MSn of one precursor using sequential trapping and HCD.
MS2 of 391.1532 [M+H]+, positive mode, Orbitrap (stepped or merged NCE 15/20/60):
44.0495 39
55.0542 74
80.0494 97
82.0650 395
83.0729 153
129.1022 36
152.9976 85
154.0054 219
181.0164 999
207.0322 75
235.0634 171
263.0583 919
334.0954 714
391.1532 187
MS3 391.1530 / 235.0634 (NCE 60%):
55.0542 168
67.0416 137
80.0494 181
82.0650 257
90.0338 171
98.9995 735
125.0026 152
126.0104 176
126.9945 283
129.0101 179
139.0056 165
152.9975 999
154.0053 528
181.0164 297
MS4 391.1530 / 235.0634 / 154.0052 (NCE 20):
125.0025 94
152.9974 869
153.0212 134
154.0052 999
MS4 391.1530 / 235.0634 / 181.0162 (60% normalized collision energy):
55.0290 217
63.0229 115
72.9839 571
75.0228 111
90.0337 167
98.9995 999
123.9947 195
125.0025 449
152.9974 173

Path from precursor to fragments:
C19H24ClN4O3+, minus C7H12N2O2 gives C12H12ClN2O+, minus C5H7N gives C7H5ClNO+
C19H24ClN4O3+, minus C7H12N2O2 gives C12H12ClN2O+, minus C4H6 gives C8H6ClN2O+
1. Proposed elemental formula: C19H23ClN4O3
2. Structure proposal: CN(CC(=O)NC1CC1)C(=O)C1CCN(c2noc3ccc(Cl)cc23)CC1
